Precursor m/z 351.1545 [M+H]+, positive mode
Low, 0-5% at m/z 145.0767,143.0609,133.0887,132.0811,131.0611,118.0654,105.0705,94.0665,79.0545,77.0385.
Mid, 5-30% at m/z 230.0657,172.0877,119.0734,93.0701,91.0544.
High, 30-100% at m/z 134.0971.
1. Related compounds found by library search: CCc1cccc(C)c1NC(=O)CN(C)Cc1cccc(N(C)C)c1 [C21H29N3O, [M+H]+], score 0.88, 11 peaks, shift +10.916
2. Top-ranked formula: C16H17F3N6
3. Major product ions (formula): 230.0657 C8H7F3N5+; 134.0971 C9H12N+; 118.0654 C8H8N+; 93.0701 C7H9+; 91.0544 C7H7+; 77.0385 C6H5+
4. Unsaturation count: 10
5. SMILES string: CN(C)c1cccc(CN(C)c2nc(C(F)(F)F)nc3[nH]cnc23)c1
6. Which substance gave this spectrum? N-{[3-(dimethylamino)phenyl]methyl}-N-methyl-2-(trifluoromethyl)-9H-purin-6-amine
7. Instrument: Bruker timsTOF Pro 2
8. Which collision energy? 40 eV
9. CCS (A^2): 175.8
